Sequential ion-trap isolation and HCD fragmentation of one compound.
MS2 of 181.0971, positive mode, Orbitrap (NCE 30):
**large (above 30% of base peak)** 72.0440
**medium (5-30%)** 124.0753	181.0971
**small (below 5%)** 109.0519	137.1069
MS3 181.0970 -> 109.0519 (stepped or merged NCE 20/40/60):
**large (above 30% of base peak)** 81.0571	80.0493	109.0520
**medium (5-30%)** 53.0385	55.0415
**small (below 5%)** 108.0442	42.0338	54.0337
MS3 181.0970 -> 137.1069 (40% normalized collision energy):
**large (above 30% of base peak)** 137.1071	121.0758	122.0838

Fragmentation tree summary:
C9H13N2O2+ -(C3H6NO)-> C6H7NO+
C9H13N2O2+ -(CO2)-> C8H13N2+
adduct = [M]+
formula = C9H13N2O2+
name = pyridostigmine
smiles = CN(C)C(=O)Oc1ccc[n+](C)c1
